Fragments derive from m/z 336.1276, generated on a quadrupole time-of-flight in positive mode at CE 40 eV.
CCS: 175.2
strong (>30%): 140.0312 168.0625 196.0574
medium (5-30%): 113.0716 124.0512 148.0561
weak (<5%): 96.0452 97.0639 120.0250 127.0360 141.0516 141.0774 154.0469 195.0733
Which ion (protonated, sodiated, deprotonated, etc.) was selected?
[M+H]+
From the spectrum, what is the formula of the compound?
C15H15F2N5O2
Deduced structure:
Cn1nncc1CC(=O)NC1CC(=O)N(c2c(F)cccc2F)C1
